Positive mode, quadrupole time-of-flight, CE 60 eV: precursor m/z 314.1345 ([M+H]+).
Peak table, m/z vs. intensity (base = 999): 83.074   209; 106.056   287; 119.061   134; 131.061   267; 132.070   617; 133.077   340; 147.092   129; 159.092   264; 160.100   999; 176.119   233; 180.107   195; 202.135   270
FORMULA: C14H20FN3O2S
SMILES: O=S(=O)(c1ccnc(N2CCCC(F)C2)c1)N1CCCC1
